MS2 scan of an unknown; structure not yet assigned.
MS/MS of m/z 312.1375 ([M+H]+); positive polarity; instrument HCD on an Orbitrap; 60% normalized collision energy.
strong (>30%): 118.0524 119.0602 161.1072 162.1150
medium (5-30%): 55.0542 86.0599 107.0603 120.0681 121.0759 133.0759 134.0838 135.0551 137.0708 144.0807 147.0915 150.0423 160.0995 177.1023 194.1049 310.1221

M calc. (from [M+H]+): 312.1375 - 1.0073 = 311.1302 Da
Even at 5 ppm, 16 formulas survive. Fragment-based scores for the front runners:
C14H21N3O3S -0.4 ppm, 100%
C12H15F2N7O -1.3 ppm, 94%
C15H14FN7 +2.4 ppm, 79%
C14H19ClFN5 -3.5 ppm, 88%
C9H16F3N7O2 -4.9 ppm, 73%
C14H21N3O3S accounts for the largest share of fragment intensity and is selected (-0.4 ppm, RDBE 6).
Assign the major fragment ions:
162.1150 C10H14N2+, loss of C4H8NO3S
161.1072 C10H13N2+, loss of C4H9NO3S
160.0995 C10H12N2+, loss of C4H10NO3S
133.0759 C8H9N2+, loss of C6H13NO3S
120.0681 C7H8N2+, loss of C7H14NO3S
119.0602 C7H7N2+, loss of C7H15NO3S
118.0524 C7H6N2+, loss of C7H16NO3S
Match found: C14H21N3O3S / Nc1cc(S(=O)(=O)N2CCOCC2)ccc1N1CCCC1
Positional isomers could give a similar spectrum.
